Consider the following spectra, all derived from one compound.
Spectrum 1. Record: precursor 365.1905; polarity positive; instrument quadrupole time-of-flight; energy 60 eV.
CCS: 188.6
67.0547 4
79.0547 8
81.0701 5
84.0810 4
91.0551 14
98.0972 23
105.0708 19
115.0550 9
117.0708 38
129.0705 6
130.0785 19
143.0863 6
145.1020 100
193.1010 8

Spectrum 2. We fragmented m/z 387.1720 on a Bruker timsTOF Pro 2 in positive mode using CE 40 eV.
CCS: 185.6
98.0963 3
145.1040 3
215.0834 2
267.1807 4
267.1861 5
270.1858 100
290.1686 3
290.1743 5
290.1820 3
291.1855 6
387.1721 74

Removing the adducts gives 364.1832 from 365.1905 as [M+H]+, 364.1828 from 387.1720 as [M+Na]+.
{"formula": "C19H28N2O3S", "fragments": "from the [M+Na]+ precursor, 270.1858 C18H24NO+, 267.1807 C16H24N2Na+, 98.0963 C6H12N+", "smiles": "CS(=O)(=O)NCC1CCCCN1C(=O)Cc1ccc2c(c1)CCCC2", "name": "N-({1-[2-(5,6,7,8-tetrahydronaphthalen-2-yl)acetyl]piperidin-2-yl}methyl)methanesulfonamide"}
